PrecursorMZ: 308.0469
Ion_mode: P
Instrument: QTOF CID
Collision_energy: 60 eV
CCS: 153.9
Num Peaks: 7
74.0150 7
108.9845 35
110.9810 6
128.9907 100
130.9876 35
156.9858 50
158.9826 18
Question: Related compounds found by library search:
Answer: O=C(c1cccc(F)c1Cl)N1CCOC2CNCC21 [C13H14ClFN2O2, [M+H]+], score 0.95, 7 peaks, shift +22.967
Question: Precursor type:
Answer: [M+H-NH3]+
Question: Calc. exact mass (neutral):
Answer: 324.0653
Question: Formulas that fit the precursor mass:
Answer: C14H11F3N4S (+1.6 ppm), C13H13ClF4N2O (+2.8 ppm), C19H16OS2 (+5.9 ppm); 92 CHNOPSFCl formulas within 10 ppm
Question: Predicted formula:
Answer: C13H13ClF4N2O
Question: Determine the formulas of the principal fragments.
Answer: 156.9858 C7H3ClFO+; 128.9907 C6H3ClF+; 108.9845 C6H2Cl+; 74.0150 C6H2+
Question: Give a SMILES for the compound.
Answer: NC1CCC(C(F)(F)F)N(C(=O)c2ccc(Cl)cc2F)C1
